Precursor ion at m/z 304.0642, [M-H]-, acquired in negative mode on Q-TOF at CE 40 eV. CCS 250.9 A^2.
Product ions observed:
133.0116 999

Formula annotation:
C15H15NO4S
Product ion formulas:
133.0116 C8H5S-
Functional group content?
carboxylic acid, amide, methoxy, benzene ring, pyrrolidine, thiophene
Write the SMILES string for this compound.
COC1(C(=O)O)CCN(C(=O)c2csc3ccccc23)C1
What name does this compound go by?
1-(1-benzothiophene-3-carbonyl)-3-methoxypyrrolidine-3-carboxylic acid
